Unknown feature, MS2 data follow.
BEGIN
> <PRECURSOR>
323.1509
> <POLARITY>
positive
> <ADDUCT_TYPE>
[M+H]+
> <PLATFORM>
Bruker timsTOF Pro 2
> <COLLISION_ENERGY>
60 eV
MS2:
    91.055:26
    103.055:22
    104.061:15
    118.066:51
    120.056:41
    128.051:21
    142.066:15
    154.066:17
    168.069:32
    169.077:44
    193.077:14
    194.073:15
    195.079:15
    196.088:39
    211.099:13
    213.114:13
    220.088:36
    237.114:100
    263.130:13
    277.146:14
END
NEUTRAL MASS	322.1430
FORMULA	C18H18N4O2
GROUPS	carboxylic acid, aniline nitrogen, benzene ring, piperidine, pyrrolidine, pyrimidine
SMILES	O=C(O)C1C2CN(c3nccc(N4Cc5ccccc5C4)n3)CC21
